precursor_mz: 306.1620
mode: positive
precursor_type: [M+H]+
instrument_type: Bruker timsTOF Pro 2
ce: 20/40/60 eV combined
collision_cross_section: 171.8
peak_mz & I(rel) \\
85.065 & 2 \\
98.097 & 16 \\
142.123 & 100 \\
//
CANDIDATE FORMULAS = C7H22F2N7O2P (+2.2 ppm), C16H20FN3O2 (+2.5 ppm), C14H25FNO3P (-2.9 ppm), C11H23N5O3S (+8.4 ppm); 20 CHNOPSFCl formulas within 10 ppm
FORMULA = C16H20FN3O2
GROUPS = tertiary amine; benzene ring; aryl fluoride
SMILES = CCN(Cc1nc(-c2ccccc2F)no1)CC1CCCO1
